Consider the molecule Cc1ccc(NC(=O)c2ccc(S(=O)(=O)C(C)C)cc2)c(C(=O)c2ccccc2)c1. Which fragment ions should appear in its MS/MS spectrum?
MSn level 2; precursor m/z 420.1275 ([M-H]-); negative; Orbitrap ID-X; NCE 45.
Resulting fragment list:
63.962 12
139.993 19
183.047 67
313.110 100
314.118 8
345.100 34
378.080 16
420.127 26
